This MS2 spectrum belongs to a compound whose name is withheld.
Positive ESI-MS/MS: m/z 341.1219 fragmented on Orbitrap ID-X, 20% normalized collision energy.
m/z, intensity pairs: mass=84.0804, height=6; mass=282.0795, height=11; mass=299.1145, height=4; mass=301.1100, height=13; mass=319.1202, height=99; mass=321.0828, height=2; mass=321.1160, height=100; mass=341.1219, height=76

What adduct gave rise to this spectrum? [M+H]+. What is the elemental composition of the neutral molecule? C15H15F3N4O2. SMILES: O=C(CCc1ccc(=O)[nH]c1)N1CCn2nc(C(F)(F)F)cc2C1.
